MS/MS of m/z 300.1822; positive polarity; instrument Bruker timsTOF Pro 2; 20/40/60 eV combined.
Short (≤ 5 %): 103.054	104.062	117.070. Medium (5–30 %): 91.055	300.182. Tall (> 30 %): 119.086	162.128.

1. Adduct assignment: [M+H]+
2. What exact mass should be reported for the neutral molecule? 299.1746
3. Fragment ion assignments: 162.128 C11H16N+; 119.086 C9H11+; 117.070 C9H9+; 91.055 C7H7+
4. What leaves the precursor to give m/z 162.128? C5H6N4O
5. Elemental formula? C16H21N5O
6. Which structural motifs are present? lactam, tertiary amine, benzene ring
7. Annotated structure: Cc1ccc(C)c(CN(C)Cc2nnc3n2CCNC3=O)c1
8. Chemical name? 3-({[(2,5-dimethylphenyl)methyl](methyl)amino}methyl)-5H,6H,7H,8H-[1,2,4]triazolo[4,3-a]pyrazin-8-one
